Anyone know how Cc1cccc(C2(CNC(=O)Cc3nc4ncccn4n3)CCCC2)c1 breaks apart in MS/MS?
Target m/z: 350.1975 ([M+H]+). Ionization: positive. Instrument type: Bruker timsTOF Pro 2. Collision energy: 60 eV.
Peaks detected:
peakList = [
    (77.0386, 16),
    (79.0291, 20),
    (79.0544, 16),
    (81.0700, 5),
    (103.0547, 11),
    (105.0704, 100),
    (106.0406, 18),
    (131.0862, 4),
    (133.0516, 48),
    (161.0465, 17)
]
